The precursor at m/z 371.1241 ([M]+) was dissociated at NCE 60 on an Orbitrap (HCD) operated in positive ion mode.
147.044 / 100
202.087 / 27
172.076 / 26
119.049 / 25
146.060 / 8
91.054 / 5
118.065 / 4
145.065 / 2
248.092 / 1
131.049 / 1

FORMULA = C19H19N2O6+
FRAGMENTS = 202.087 C12H12NO2+; 172.076 C11H10NO+; 147.044 C9H7O2+; 146.060 C9H8NO+; 119.049 C8H7O+
GROUPS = carboxylic acid; amide; phenol; benzene ring; pyridine
SMILES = O=C(C=Cc1ccc(O)cc1)NC(CC[n+]1cccc(C(=O)O)c1)C(=O)O
